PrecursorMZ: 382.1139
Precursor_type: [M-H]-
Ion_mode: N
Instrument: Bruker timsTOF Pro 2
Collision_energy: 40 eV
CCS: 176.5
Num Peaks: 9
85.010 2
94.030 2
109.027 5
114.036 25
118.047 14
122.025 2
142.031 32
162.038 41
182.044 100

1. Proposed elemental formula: C16H16F3N5O3
2. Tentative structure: O=C(O)C1CN(C(=O)NCc2ncnn2-c2ccccc2)CC1C(F)(F)F
